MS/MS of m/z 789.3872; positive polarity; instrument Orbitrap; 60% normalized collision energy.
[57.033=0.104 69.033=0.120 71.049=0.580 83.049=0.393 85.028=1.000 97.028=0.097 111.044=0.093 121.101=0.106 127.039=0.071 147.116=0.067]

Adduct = [M+H]+
Formula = C38H60O17
Precursor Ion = C38H61O17+
Fragments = 121.101 C9H13+; 85.028 C4H5O2+; 83.049 C5H7O+; 71.049 C4H7O+; 69.033 C4H5O+
Class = Prenol lipids
Smiles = C=C1CC23CCC4C(C)(C(=O)OC5OC(CO)C(O)C(O)C5O)CCCC4(C)C2CCC1(OC1OC(CO)C(O)C(O)C1OC1OC(C)C(O)C(O)C1O)C3
Name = Dulcoside A
Reported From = Stevia rebaudiana
